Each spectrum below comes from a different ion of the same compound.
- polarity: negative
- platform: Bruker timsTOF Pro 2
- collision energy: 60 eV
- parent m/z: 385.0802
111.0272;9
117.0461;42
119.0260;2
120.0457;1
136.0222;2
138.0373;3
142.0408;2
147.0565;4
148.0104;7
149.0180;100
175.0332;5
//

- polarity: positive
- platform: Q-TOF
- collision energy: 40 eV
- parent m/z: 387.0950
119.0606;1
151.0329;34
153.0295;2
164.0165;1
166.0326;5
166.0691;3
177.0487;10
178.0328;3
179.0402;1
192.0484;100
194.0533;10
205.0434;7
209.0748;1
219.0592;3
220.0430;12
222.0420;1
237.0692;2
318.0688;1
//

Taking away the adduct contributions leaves 386.0875 from 385.0802 as [M-H]-; 386.0877 from 387.0950 as [M+H]+.
Identify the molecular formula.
C18H18N4O2S2
Formula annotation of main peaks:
from the [M-H]- precursor, 149.0180 C7H5N2S-, 148.0104 C7H4N2S-, 117.0461 C7H5N2-
Structure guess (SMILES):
O=C(N)c1c(NC(=O)C(C)Sc2nc3ccccc3[nH]2)sc2c1CCC2
Q: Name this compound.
2-[2-(1H-1,3-benzodiazol-2-ylsulfanyl)propanamido]-4H,5H,6H-cyclopenta[b]thiophene-3-carboxamide
